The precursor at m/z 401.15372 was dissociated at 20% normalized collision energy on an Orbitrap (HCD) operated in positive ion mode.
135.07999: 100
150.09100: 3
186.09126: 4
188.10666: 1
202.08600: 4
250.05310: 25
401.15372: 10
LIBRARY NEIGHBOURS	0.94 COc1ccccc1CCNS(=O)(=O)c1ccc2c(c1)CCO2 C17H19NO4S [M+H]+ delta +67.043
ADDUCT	[M+H]+
FORMULA	C21H24N2O4S
FRAGMENTS	250.05310 C12H12NO3S+; 186.09126 C12H12NO+; 135.07999 C9H11O+
GROUPS	lactam, methoxy, sulfonamide, benzene ring
SMILES	COc1ccccc1CCNS(=O)(=O)c1cc2c3c(c1)CCC(=O)N3CCC2
